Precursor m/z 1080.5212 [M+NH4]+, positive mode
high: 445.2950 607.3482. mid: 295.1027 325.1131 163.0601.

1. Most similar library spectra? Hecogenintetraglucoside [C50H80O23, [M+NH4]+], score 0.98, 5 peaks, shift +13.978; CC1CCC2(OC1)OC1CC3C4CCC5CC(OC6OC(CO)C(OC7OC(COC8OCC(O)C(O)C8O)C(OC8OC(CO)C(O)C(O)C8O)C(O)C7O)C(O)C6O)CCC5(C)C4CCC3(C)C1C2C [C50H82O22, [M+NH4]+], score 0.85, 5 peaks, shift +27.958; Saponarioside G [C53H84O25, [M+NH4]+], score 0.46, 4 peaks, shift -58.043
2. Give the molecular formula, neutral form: C50H78O24
3. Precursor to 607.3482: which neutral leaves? C17H31NO14
4. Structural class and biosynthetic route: Terpenoids; Steroids; Spirostane steroids
5. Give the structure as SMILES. CC1CCC2(OC1)OC1CC3C4CCC5CC(OC6OC(CO)C(OC7OC(CO)C(O)C(OC8OCC(O)C(O)C8O)C7OC7OC(CO)C(O)C(O)C7O)C(O)C6O)C(O)CC5(C)C4=CC(=O)C3(C)C1C2C
6. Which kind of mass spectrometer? Orbitrap ID-X
7. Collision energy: NCE 15%
